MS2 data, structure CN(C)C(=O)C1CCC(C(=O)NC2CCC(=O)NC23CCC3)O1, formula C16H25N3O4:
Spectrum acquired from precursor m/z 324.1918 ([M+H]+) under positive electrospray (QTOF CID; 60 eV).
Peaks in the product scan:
Product m/z	RA	Ion
72.0455	60	C3H6NO+
82.0661	45	C5H8N+
94.0657	21	C6H8N+
96.0818	19	C6H10N+
110.0974	20	C7H12N+
114.0923	100	C6H12NO+
138.0923	23	C8H12NO+
142.0875	28	C7H12NO2+
